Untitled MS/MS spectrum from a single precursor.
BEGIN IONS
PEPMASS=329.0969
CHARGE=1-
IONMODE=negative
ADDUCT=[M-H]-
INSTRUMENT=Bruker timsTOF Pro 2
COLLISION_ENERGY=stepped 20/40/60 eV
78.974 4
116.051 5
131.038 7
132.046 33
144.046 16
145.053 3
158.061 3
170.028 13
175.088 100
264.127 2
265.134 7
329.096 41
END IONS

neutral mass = 330.1038
precursor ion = C17H17N2O3S-
fragments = 175.088 C10H11N2O-; 170.028 C7H8NO2S-; 144.046 C9H6NO-; 132.046 C8H6NO-; 131.038 C8H5NO-
formula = C17H18N2O3S
rdbe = 10
groups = lactam, sulfonamide, benzene ring
smiles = O=C1Cc2ccccc2N1CCNS(=O)(=O)Cc1ccccc1
